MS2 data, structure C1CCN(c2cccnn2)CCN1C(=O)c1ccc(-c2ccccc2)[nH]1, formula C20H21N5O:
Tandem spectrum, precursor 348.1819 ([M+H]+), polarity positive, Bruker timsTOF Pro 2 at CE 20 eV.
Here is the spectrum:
1) 170.0608:7 = C11H8NO+
2) 179.1298:100 = C9H15N4+
3) 205.1090:10 = C10H13N4O+
4) 348.1822:65 = C20H22N5O+
CCS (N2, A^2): 181.5
